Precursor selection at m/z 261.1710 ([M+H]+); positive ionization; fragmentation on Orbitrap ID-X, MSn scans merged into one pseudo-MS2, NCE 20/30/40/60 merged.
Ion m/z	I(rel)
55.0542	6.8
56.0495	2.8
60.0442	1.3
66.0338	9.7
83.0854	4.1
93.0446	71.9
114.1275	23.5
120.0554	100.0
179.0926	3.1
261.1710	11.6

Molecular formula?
C14H20N4O
Label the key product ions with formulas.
120.0554 C6H6N3+; 114.1275 C7H16N+; 93.0446 C5H5N2+; 66.0338 C4H4N+; 55.0542 C4H7+
Structural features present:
amide, secondary amine, pyrimidine
Structure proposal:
CN(C(=O)C1NCc2ncncc21)C1CCCCC1
